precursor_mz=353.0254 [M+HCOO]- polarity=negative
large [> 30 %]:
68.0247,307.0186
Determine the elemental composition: C12H13BrN4O. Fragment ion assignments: 307.0186 C12H12BrN4O-. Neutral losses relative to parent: CH2O2 (formic acid from the adduct) to 307.0186. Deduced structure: CC(Cn1cncn1)C(=O)Nc1ccc(Br)cc1. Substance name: N-(4-bromophenyl)-2-methyl-3-(1H-1,2,4-triazol-1-yl)propanamide. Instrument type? Orbitrap ID-X. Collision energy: 20% (normalized).
